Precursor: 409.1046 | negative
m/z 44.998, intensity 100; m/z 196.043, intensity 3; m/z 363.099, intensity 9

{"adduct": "[M+HCOO]-", "neutral_mass": "364.1068", "formula": "C15H19F3N2O3S", "neutral_losses": "CH2O2 (formic acid from the adduct) to 363.099", "smiles": "O=C(CCC(F)(F)F)N1CCN(S(=O)(=O)Cc2ccccc2)CC1", "instrument": "Orbitrap ID-X", "collision_energy": "20% (normalized)"}
